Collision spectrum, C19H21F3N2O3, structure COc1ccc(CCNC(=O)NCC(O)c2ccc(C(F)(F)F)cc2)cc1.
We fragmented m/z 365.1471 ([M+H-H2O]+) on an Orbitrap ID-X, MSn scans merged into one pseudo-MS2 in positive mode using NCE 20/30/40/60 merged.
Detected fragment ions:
No.	m/z	Relative intensity [%]
1	188.068	100
2	151.035	21
3	148.056	20
4	141.051	18
5	135.080	16
6	118.065	16
7	119.073	14
8	365.148	14
9	168.062	14
10	105.070	9
